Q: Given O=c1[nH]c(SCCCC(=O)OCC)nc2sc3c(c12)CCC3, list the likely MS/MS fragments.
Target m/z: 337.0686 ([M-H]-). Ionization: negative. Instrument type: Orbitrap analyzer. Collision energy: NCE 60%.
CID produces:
30-100%: 57.975. 5-30%: 41.998 [CNO-] / 223.000 [C9H7N2OS2-]. 0-5%: 63.962 / 78.985.
